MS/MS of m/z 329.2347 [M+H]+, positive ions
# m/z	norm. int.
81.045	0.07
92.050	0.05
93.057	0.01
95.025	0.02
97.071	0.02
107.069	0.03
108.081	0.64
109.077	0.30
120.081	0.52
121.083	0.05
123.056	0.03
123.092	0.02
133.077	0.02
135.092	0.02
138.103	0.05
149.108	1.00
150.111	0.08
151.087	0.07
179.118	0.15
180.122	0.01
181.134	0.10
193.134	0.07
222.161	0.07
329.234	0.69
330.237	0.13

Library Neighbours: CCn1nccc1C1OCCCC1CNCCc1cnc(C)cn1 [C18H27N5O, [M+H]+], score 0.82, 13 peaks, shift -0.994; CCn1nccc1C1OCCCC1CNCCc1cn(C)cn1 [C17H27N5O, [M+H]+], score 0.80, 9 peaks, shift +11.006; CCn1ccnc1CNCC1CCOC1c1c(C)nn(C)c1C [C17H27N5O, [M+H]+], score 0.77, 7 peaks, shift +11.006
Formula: C19H28N4O
Precursor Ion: C19H29N4O+
Groups: secondary amine, pyridine, pyrazole
Smiles: CCn1nccc1C1OCCCC1CNCCc1ccc(C)cn1
Instrument: Bruker timsTOF Pro 2
Collision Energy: 20/40/60 eV combined
Ccs: 180.5
